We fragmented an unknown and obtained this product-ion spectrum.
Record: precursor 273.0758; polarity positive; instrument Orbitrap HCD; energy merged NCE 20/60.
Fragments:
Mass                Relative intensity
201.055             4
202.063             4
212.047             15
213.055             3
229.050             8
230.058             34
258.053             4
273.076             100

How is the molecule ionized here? [M+H]+. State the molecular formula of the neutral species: C15H12O5. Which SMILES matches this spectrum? Oc1cc(C)c2c(=O)c3c(O)cc(OC)cc3oc2c1. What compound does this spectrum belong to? Griseoxanthone C.
